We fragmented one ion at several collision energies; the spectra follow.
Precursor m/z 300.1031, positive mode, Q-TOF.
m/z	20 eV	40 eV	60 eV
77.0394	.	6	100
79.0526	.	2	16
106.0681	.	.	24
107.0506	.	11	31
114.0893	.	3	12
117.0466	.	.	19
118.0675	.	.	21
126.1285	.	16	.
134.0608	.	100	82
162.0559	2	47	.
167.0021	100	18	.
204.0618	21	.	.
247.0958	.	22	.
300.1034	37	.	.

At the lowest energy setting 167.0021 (C5H6NNaO2S+) is the base peak; at the highest, 77.0394 (C6H5+) is.
- By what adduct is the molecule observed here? [M+Na]+
- So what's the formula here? C15H19NO2S
- SMILES: Cc1cc(CS(=O)Cc2ccc(C(C)C)cc2)no1
